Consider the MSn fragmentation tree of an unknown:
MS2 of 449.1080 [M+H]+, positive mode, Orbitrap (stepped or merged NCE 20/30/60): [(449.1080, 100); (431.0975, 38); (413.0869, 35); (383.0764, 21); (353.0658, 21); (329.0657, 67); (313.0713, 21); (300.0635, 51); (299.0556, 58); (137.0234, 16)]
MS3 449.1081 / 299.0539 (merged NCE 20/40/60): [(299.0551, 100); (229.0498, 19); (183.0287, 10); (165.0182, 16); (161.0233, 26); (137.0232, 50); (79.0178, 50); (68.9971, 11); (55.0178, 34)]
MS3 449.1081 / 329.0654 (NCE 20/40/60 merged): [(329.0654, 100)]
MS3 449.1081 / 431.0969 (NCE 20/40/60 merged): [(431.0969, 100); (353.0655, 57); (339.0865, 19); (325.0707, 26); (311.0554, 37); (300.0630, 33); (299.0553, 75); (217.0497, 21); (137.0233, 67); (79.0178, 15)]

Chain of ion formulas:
C21H21O11+, minus C5H10O5 gives C16H11O6+
C21H21O11+, minus C4H8O4 gives C17H13O7+
C21H21O11+, minus H2O gives C21H19O10+
Q: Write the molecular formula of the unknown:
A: C21H20O11
Q: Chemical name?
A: Orientin
Q: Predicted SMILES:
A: C1(CO)OC(c2c(O)cc(O)c3c(=O)cc(-c4ccc(O)c(O)c4)oc23)C(O)C(O)C1O
Q: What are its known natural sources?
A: Passiflora incarnata, Vitex polygama and others
